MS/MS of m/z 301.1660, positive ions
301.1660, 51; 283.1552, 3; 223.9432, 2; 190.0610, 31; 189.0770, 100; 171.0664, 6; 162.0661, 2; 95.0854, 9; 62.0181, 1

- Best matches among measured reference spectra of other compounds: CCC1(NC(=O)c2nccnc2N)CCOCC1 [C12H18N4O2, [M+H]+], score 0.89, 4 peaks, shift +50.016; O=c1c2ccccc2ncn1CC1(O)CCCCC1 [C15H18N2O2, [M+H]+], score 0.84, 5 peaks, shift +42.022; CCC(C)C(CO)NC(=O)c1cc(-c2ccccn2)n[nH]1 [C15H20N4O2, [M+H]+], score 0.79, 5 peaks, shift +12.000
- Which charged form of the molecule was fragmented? [M+H]+
- Formulas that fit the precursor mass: C16H20N4O2 (+0.3 ppm), C12H25FO7 (+1.0 ppm), C16H28OS2 (+1.9 ppm), C10H26Cl2N6 (-2.9 ppm); 13 CHNOPSFCl formulas within 5 ppm
- Formula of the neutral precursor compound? C16H20N4O2
- Deduced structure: O=C(NC1CCC(CO)CC1)c1ccc(-c2cn[nH]c2)cn1
- Instrument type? Orbitrap ID-X
- Which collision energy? NCE 20
